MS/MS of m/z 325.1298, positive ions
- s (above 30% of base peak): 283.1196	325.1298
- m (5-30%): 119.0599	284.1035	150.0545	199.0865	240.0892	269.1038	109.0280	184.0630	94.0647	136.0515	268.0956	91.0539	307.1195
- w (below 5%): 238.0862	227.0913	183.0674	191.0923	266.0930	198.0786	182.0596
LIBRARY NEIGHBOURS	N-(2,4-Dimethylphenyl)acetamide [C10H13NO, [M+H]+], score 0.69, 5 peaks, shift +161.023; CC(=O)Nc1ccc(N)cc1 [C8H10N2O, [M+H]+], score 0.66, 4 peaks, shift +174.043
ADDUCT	[M+H]+
NEUTRAL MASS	324.1222
FORMULA	C17H16N4O3
FRAGMENTS	307.1195 C17H15N4O2+, 283.1196 C15H15N4O2+, 269.1038 C14H13N4O2+, 109.0280 C6H5O2+, 91.0539 C7H7+
SMILES	n1c2cc(C)c(NC(C)=O)cc2nn1-c1ccc2c(c1)OCCO2
INSTRUMENT	Orbitrap ID-X
COLLISION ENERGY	NCE 45%
